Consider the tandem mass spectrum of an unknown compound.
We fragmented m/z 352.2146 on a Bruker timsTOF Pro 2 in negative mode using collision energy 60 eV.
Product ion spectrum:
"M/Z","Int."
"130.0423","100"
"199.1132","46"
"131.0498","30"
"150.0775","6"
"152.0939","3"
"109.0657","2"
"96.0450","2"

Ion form [M-H]-; neutral M computed as 352.2146 + 1.0073 = 353.2219.
For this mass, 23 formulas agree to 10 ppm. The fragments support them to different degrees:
C20H27N5O +0.9 ppm, 100%
C17H28FN5O2 -2.3 ppm, 100%
C20H32FNOS +8.5 ppm, 98%
C17H31N5OS -8.6 ppm, 100%
Fragment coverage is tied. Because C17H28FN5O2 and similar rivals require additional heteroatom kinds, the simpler C20H27N5O is chosen (+0.9 ppm; RDBE 10).
Fragment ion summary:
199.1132 C14H15O-, loss of C6H11N5
150.0775 C6H8N5-, loss of C14H18O
131.0498 C9H7O-, loss of C11H19N5
Suggested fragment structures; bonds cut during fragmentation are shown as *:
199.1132 *C(=O)C(c1ccccc1C)C1CCCC1
150.0775 *N1CCC(c2nn[nH]n2)CC1
131.0498 *C(=O)C(*)c1ccccc1C
The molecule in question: 2-cyclopentyl-2-(2-methylphenyl)-1-[4-(2H-1,2,3,4-tetrazol-5-yl)piperidin-1-yl]ethan-1-one (C20H27N5O), SMILES Cc1ccccc1C(C(=O)N1CCC(c2nn[nH]n2)CC1)C1CCCC1.
